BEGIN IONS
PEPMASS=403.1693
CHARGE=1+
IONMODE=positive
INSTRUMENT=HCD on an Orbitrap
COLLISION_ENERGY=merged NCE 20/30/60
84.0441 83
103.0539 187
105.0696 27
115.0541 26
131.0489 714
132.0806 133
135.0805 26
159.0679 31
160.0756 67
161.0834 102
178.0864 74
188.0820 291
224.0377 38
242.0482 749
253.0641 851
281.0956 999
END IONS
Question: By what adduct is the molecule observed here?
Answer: [M+H]+
Question: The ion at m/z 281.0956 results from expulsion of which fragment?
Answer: C8H10O
Question: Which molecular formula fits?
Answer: C21H26N2O4S
Question: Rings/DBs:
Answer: 10
Question: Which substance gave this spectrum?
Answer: N-[3-(4-ethylphenoxy)propyl]-4-(5-oxopyrrolidin-3-yl)benzenesulfonamide
Question: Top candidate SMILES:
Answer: c1(CC)ccc(OCCCNS(=O)(=O)c2ccc(C3CNC(=O)C3)cc2)cc1
